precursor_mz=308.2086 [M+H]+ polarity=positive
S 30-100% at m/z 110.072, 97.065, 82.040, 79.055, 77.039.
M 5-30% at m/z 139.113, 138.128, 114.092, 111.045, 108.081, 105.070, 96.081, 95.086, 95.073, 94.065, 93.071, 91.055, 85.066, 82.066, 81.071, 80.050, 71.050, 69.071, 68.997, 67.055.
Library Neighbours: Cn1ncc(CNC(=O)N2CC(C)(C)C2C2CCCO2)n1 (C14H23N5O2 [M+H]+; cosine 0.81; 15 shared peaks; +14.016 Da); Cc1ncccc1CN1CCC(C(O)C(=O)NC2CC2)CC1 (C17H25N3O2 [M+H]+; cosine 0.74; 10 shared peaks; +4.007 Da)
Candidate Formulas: C15H25N5O2 (+1.6 ppm), C15H33NOS2 (+3.1 ppm), C10H26ClN9 (+4.4 ppm), C13H24F3N5 (+9.6 ppm); 9 CHNOPSFCl formulas within 10 ppm
Formula: C15H25N5O2
Smiles: CCn1ncc(CNC(=O)N2CC(C)(C)C2C2CCCO2)n1
Name: N-[(2-ethyl-2H-1,2,3-triazol-4-yl)methyl]-3,3-dimethyl-2-(oxolan-2-yl)azetidine-1-carboxamide
Instrument: Bruker timsTOF Pro 2
Collision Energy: 60 eV
Ccs: 176.8
